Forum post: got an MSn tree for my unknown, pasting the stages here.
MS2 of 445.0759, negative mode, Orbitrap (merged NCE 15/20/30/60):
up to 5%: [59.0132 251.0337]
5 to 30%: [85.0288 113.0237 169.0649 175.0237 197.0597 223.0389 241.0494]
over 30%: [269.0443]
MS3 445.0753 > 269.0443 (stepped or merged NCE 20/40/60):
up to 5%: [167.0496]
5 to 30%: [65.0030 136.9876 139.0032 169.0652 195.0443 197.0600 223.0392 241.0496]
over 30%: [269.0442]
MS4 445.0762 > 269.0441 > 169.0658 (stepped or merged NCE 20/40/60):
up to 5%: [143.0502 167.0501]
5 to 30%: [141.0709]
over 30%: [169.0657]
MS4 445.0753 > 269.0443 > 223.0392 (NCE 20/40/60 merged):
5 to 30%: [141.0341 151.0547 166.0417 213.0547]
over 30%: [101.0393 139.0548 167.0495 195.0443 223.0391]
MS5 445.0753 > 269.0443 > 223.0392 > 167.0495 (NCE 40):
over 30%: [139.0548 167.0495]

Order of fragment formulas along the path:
C21H17O11- -(C6H8O6)-> C15H9O5- -(CH2O2)-> C14H7O3- -(C2O2)-> C12H7O-
Selected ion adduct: [M-H]-. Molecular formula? C21H18O11. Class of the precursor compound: Flavonoids / Flavonoid glycosides. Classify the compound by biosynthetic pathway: Shikimates and Phenylpropanoids / Flavonoids / Flavones. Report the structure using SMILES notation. O=C(O)C1OC(Oc2cc3oc(-c4ccccc4)cc(=O)c3c(O)c2O)C(O)C(O)C1O. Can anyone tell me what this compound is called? Baicalin. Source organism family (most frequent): Lamiaceae.
